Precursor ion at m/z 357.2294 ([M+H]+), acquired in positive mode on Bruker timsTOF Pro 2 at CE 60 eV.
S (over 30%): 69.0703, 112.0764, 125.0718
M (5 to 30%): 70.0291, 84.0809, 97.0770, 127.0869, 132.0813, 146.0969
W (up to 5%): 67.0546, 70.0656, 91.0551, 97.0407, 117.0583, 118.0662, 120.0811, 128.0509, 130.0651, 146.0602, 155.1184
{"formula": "C20H28N4O2", "smiles": "C1CCCCN1C(=O)N1CCN(CC(=O)N2CCc3ccccc32)CC1"}
